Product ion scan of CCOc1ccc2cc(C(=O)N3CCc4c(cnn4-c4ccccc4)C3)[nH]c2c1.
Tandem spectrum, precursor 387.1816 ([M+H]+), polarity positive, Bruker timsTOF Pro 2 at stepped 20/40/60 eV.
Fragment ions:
156.075|68
160.040|83
171.093|111
182.085|66
183.093|277
188.072|247
200.119|280
387.184|999
CCS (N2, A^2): 207.4
